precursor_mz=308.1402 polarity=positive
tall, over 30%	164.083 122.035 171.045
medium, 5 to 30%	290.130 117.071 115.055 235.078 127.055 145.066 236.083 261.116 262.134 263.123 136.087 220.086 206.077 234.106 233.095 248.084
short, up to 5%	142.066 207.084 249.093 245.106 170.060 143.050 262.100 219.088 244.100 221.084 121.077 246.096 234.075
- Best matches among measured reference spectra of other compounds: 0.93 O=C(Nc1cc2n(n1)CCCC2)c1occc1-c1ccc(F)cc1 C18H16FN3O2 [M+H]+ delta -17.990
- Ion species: [M+H]+
- From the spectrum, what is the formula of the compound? C18H17N3O2
- Which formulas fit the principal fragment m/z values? 290.130 C18H16N3O+; 171.045 C11H7O2+; 164.083 C8H10N3O+; 122.035 C5H4N3O+; 117.071 C9H9+
- Elucidated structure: O=C(Nc1cc2n(n1)CCCC2)c1occc1-c1ccccc1
- MS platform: Bruker timsTOF Pro 2
- Collision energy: 40 eV
- CCS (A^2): 174.6
